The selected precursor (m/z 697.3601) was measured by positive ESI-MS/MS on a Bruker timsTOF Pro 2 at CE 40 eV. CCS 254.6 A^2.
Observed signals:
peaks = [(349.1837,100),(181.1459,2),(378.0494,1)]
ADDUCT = [2M+H]+
FORMULA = C18H22F2N4O
FRAGMENTS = 349.1837 C18H23F2N4O+
SMILES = CCn1cnnc1C1CCN(C(=O)CCc2cccc(F)c2F)CC1
